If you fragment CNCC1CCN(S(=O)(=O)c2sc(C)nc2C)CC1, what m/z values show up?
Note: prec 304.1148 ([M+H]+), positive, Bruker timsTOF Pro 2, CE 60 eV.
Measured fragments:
70.9954 100
79.0542 2 C6H7+
80.0491 9 C5H6N+
81.0571 3 C5H7N+
82.0652 14 C5H8N+
84.0813 51 C5H10N+
96.0450 4
96.0817 13 C6H10N+
98.0967 81 C6H12N+
112.0220 30 C5H6NS+
116.0177 2 C4H6NOS+
126.0373 3
138.0374 7
139.0455 5
168.0837 10
175.9838 23 C5H6NO2S2+
